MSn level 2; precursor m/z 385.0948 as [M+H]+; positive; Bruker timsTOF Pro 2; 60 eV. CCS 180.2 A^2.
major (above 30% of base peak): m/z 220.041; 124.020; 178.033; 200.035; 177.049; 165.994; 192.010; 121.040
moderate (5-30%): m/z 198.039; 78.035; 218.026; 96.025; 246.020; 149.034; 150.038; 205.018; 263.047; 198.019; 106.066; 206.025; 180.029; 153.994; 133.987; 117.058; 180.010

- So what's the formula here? C16H15F3N4O2S
- Structure, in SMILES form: O=C(N)c1ccc(C(=O)N2CCCC(c3nc(C(F)(F)F)cs3)C2)cn1
